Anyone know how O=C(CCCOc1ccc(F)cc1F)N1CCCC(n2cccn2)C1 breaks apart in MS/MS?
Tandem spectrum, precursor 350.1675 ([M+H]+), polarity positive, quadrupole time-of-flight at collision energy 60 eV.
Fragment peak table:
(84.0811,100)|(143.0304,6)|(129.0150,5)|(152.1071,5)|(101.0202,3)|(110.0602,3)|(113.0202,3)
